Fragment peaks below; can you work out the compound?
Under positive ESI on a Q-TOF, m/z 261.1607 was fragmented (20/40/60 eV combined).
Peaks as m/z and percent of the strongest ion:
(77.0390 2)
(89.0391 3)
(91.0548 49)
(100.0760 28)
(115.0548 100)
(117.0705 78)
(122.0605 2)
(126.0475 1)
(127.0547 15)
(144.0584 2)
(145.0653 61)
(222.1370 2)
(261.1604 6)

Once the [M+H]+ adduct is accounted for, M = 261.1607 - 1.0073 = 260.1534 Da.
Candidates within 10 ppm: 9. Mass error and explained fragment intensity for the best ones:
C12H21FN2O3 -0.8 ppm, 9%
C8H20N8S +1.0 ppm, 15%
C15H20N2O2 +3.6 ppm, 99%
C10H21ClN6 +6.9 ppm, 19%
C8H17FN8O +9.6 ppm, 98%
The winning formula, C15H20N2O2, shows a +3.6 ppm deviation and RDBE 7.
Major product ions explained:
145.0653 C10H9O+, loss of C5H12N2O
127.0547 C10H7+, loss of C5H14N2O2
117.0705 C9H9+, loss of C6H12N2O2
115.0548 C9H7+, loss of C6H14N2O2
100.0760 C5H10NO+, loss of C10H11NO
91.0548 C7H7+, loss of C8H14N2O2; benzyl/tropylium
On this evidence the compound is 3-methyl-1-{[2-(prop-2-yn-1-yloxy)phenyl]methyl}-3-(propan-2-yl)urea (C15H20N2O2), SMILES C#CCOc1ccccc1CNC(=O)N(C)C(C)C.
